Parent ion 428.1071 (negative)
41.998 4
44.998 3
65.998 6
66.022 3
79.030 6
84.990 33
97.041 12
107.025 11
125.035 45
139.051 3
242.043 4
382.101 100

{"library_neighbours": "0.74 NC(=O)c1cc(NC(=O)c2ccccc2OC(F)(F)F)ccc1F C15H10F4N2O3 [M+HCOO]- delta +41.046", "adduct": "[M+HCOO]-", "candidate_formulas": "C15H13N9O4 (-0.4 ppm), C17H16F3N3O4 (-1.0 ppm), C18H20F2NO4P (-2.4 ppm), C10H22ClF3N5O3P (-3.1 ppm); 71 CHNOPSFCl formulas within 5 ppm", "formula": "C17H16F3N3O4", "precursor_ion": "C18H17F3N3O6-", "fragments": "382.101 C17H15F3N3O4-; 125.035 C5H5N2O2-; 84.990 CF3O-", "rdbe": "10", "smiles": "COC(=O)c1cnn(CC(=O)NC2(c3ccc(OC(F)(F)F)cc3)CC2)c1", "instrument": "Orbitrap ID-X, MSn scans merged into one pseudo-MS2", "collision_energy": "merged NCE 15/20/40/60"}
